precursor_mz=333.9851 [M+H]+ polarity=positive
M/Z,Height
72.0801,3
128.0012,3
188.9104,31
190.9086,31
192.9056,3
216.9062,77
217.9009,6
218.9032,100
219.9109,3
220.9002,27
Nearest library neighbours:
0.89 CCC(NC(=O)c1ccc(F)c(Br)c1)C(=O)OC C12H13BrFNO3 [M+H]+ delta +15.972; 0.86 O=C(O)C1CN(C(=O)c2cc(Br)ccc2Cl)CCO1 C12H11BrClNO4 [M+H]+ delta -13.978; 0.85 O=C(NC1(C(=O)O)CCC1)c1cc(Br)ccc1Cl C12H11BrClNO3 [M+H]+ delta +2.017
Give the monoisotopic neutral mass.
332.9767
Neutral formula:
C12H13BrClNO3
Fragmentation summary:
216.9062 C7H3BrClO+; 188.9104 C6H3BrCl+
Identify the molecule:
2-[(2-bromo-5-chlorophenyl)formamido]pentanoic acid
In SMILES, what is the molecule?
CCCC(NC(=O)c1cc(Cl)ccc1Br)C(=O)O
MS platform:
Bruker timsTOF Pro 2
Energy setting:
40 eV
CCS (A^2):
162.4
